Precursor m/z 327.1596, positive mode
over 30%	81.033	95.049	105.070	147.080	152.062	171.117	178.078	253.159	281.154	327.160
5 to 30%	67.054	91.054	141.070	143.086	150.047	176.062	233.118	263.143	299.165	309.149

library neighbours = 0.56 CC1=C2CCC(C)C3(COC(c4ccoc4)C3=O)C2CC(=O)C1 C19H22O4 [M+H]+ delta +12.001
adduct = [M+H-2H2O]+
formula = C20H26O6
rdbe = 8
class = Terpene lactones
groups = lactone, alcohol, furan
smiles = CC1CC(O)C2(CO)C(CO)=CCCC2C12CC(c1ccoc1)OC2=O
instrument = Orbitrap ID-X, MSn scans merged into one pseudo-MS2
collision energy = NCE 20/30/40/60 merged
